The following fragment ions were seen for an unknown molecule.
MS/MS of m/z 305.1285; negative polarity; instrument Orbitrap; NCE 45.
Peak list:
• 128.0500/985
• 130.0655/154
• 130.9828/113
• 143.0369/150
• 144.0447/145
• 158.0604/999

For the [M-H]- case the neutral comes to 305.1285 + 1.0073 = 306.1358 Da.
Within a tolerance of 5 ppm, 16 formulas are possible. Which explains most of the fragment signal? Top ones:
C12H15FN8O +1.6 ppm, 96%
C9H16F2N8O2 -2.1 ppm, 51%
C19H18N2O2 -3.4 ppm, 96%
Rather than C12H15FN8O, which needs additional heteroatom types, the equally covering C19H18N2O2 is selected (-3.4 ppm, RDBE 12).
Candidate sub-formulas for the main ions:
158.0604 C10H8NO-, loss of C9H9NO
144.0447 C9H6NO-, loss of C10H11NO
143.0369 C9H5NO-, loss of C10H12NO
130.0655 C9H8N-, loss of C10H9NO2
128.0500 C9H6N-, loss of C10H11NO2
Observed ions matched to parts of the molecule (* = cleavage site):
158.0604 *c1ccnc2ccc(OC)cc12
144.0447 *Oc1ccc2nccc(*)c2c1
143.0369 *Oc1ccc2nccc(*)c2c1
130.0655 *c1ccc2nccc(*)c2c1
The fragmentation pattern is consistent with CCc1ccccc1NC(=O)c1ccnc2ccc(OC)cc12, formula C19H18N2O2.
